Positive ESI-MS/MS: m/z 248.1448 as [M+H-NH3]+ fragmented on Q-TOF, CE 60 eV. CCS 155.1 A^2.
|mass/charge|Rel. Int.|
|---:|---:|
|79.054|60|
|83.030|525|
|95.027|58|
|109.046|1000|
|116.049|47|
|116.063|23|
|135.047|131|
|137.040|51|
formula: C15H21FN2O
smiles: Cc1cc(F)ccc1C(=O)NC(CN)C1CCCC1
name: N-(2-amino-1-cyclopentylethyl)-4-fluoro-2-methylbenzamide
